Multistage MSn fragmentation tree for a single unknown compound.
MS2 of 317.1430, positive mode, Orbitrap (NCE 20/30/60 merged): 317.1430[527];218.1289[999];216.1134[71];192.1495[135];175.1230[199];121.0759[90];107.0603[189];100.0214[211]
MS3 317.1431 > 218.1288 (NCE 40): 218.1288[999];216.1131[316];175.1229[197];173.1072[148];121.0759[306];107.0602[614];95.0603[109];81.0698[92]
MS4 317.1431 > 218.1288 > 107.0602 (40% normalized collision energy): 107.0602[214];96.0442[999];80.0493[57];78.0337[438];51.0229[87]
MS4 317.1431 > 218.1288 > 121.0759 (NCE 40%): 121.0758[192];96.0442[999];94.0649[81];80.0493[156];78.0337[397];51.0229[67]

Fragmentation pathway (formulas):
C16H21N4OS+ -(C4H5NS)-> C12H16N3O+ -(C6H9NO)-> C6H7N2+
C16H21N4OS+ -(C4H5NS)-> C12H16N3O+ -(C5H7NO)-> C7H9N2+
Adduct	[M+H]+
Formula	C16H20N4OS
Smiles	O=C(NCC1CCN(c2ccccn2)CC1)Nc1cccs1
